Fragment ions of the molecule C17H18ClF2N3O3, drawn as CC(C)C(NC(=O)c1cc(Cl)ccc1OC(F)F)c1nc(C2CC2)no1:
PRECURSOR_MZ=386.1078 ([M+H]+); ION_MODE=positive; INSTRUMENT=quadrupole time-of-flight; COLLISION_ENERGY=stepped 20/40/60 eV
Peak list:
108.9846,5; 126.9952,2; 128.9908,33; 154.9902,29; 156.9973,6; 165.1030,39; 204.9870,100 "C8H4ClF2O2+"; 256.0544,6; 276.0606,18 "C12H13ClF2NO2+"; 346.0958,3 "C17H17ClN3O3+"; 386.1082,16 "C17H19ClF2N3O3+"
Ion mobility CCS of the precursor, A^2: 186.0
